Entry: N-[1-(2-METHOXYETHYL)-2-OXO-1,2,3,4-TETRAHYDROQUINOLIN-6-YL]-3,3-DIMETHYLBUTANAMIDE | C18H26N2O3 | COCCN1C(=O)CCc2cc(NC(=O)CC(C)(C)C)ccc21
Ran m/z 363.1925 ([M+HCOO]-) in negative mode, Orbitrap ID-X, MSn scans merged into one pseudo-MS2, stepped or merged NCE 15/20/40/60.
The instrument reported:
mass/charge: 41.9984 44.9976 159.0564 160.0640 185.0356 187.0511 219.1136 258.1370 317.1869
Relative: 0.04 0.18 0.02 0.24 0.02 0.82 0.10 0.20 1.00
label: [CNO-] - [C9H7N2O-] [C9H8N2O-] [C10H5N2O2-] [C10H7N2O2-] [C12H15N2O2-] [C15H18N2O2-] [C18H25N2O3-]
